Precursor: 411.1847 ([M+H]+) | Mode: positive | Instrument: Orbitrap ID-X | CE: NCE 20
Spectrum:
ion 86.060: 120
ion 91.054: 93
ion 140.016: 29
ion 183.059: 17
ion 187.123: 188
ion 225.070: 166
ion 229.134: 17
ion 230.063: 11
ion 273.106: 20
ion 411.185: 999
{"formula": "C22H26N4O2S", "smiles": "Cc1nn(Cc2ccccc2)c(C)c1C1COCCN1C(=O)CCc1cncs1"}
